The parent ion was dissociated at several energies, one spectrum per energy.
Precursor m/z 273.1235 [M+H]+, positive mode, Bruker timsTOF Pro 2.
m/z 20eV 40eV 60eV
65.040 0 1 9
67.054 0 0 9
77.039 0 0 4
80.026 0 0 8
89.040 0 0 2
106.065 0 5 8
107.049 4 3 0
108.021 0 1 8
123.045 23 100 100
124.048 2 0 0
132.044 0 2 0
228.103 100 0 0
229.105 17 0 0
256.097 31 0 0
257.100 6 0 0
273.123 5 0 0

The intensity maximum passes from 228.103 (C14H14NO2+) at low energy to 123.045 (C7H7O2+) at high energy.
1. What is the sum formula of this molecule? C15H16N2O3
2. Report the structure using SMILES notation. CCc1ccc(C(=O)Nc2ccc(CC(N)=O)cc2)o1
